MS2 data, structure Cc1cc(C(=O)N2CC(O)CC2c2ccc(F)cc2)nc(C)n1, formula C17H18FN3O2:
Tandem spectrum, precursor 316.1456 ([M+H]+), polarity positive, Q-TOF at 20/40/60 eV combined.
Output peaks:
	316.1465	100 C17H19FN3O2+
	109.0767	48
	298.1354	15 C17H17FN3O+
	108.0690	10
	107.0611	9
	194.0933	7 C9H12N3O2+
	180.0828	7 C10H11FNO+
	280.1253	6 C17H15FN3+
	162.0723	6 C10H9FN+
	147.0609	5 C10H8F+
	146.0533	5 C10H7F+
	135.0604	4 C9H8F+
CCS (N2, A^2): 171.8
